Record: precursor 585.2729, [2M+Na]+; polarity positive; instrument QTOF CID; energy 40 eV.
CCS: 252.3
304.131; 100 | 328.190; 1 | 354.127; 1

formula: C18H19NO2
precursor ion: C36H38N2NaO4+
fragments: 304.131 C18H19NNaO2+
